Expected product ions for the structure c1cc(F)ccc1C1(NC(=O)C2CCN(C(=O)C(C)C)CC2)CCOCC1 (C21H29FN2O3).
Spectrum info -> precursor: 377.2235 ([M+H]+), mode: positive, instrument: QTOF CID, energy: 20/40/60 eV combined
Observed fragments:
1) 199.1447 / 100 "C10H19N2O2+"
2) 179.0876 / 60 "C11H12FO+"
3) 109.0456 / 41 "C7H6F+"
4) 149.0769 / 36 "C10H10F+"
5) 112.0766 / 32 "C6H10NO+"
6) 121.0458 / 25 "C8H6F+"
7) 129.1032 / 20 "C6H13N2O+"
8) 123.0611 / 14 "C8H8F+"
9) 135.0610 / 12 "C9H8F+"
10) 377.2237 / 11 "C21H30FN2O3+"
11) 161.0767 / 10 "C11H10F+"
12) 146.0535 / 6 "C10H7F+"
13) 84.0815 / 4 "C5H10N+"
14) 151.0561 / 4 "C9H8FO+"
15) 103.0547 / 4 "C8H7+"
16) 147.0602 / 3 "C10H8F+"
17) 101.0390 / 3 "C8H5+"
18) 134.0534 / 2 "C9H7F+"
19) 182.1178 / 2 "C10H16NO2+"
